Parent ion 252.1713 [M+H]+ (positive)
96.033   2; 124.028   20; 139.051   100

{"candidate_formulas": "C10H22FN3O3 (-2.0 ppm), C13H21N3O2 (+2.6 ppm), C11H26NO3P (-4.0 ppm), C12H26ClNO2 (-4.7 ppm), C8H22ClN7 (+6.0 ppm)", "formula": "C13H21N3O2", "fragments": "139.051 C6H7N2O2+; 124.028 C5H4N2O2+", "smiles": "c1(OC)cc(C(=O)N2CC(C(C)(C)C)C2)nn1C", "name": "3-(3-tert-butylazetidine-1-carbonyl)-5-methoxy-1-methyl-1H-pyrazole", "instrument": "Bruker timsTOF Pro 2", "collision_energy": "40 eV", "ccs": "160.5"}
